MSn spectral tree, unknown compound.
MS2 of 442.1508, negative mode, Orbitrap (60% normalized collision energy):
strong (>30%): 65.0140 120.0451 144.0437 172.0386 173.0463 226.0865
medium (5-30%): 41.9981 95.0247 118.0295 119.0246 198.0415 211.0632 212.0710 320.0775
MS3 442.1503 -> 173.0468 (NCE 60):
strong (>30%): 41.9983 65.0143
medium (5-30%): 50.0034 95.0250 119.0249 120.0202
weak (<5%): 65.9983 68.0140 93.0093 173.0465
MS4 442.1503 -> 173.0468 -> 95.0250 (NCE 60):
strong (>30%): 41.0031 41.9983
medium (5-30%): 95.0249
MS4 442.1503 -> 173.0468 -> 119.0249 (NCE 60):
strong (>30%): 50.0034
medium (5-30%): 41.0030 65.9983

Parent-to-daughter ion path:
C24H20N5O4- -(C16H15NO3)-> C8H5N4O- -(C4H2N2)-> C4H3N2O-
C24H20N5O4- -(C16H15NO3)-> C8H5N4O- -(C2H2N2)-> C6H3N2O-
{"adduct": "[M-H]-", "formula": "C24H21N5O4", "class": "Benzenoids > Benzene and substituted derivatives > Diphenylmethanes", "smiles": "COc1ccc(C(NC(=O)c2cnc(-c3cccnn3)[nH]c2=O)c2ccc(OC)cc2)cc1"}
